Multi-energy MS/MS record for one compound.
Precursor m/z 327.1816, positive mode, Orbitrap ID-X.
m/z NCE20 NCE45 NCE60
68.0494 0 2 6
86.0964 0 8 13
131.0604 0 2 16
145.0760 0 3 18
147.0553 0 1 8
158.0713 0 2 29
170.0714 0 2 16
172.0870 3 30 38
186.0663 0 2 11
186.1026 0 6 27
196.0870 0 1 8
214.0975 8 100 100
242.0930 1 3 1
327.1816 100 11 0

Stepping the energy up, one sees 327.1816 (C18H23N4O2+) lose its lead to 214.0975 (C12H12N3O+).
Q: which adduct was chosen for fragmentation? [M+H]+. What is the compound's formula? C18H22N4O2. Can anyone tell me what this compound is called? 2-[2-(piperidine-1-carbonyl)morpholin-4-yl]quinoxaline. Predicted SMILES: c12ccccc1nc(N1CCOC(C(=O)N3CCCCC3)C1)cn2.
